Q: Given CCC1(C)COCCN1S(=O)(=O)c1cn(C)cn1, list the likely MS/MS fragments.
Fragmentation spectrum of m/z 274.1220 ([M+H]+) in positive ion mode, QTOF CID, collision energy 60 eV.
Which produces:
mz | int (%) | annotation
--- | --- | ---
81.0457 | 100 | C4H5N2+
82.0531 | 43 | C4H6N2+
83.0617 | 32 | C4H7N2+
95.0612 | 34 | 
96.0587 | 55 | 
97.0404 | 2 | 
131.0279 | 2 | 
160.0185 | 4 | C4H6N3O2S+
162.0343 | 9 | C4H8N3O2S+
